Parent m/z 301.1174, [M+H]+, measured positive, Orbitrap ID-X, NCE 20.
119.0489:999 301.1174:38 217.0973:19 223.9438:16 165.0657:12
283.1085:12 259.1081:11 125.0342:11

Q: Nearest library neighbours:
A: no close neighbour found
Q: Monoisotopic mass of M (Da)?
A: 300.1110
Q: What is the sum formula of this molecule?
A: C16H16N2O4
Q: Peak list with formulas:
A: 119.0489 C8H7O+
Q: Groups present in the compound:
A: amide, benzene ring
Q: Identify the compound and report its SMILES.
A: CC(=NNC(=O)c1cccc(C)c1)c1c(O)cc(C)oc1=O
